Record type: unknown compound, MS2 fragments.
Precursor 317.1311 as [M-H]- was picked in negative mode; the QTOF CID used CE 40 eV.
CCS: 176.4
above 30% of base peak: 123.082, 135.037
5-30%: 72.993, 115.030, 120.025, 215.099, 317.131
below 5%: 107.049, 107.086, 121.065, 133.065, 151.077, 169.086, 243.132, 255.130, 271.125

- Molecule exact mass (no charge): 318.1380
- Any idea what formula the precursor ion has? C17H18FN2O3-
- Major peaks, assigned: 271.125 C16H16FN2O-; 215.099 C13H12FN2-; 135.037 C7H4FN2-; 123.082 C8H11O-; 120.025 C7H3FN-; 115.030 C7H3N2-; 107.086 C8H11-; 72.993 C2HO3-
- Assign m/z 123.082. C8H11O-
- Anyone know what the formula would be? C17H19FN2O3
- Rings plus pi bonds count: 9
- Annotated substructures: carboxylic acid, aniline nitrogen, nitrile, benzene ring, piperidine, aryl fluoride
- Compound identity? (2R,5S)-5-[1-(2-cyano-3-fluorophenyl)piperidin-4-yl]oxolane-2-carboxylic acid
- What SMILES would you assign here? N#Cc1c(F)cccc1N1CCC(C2CCC(C(=O)O)O2)CC1
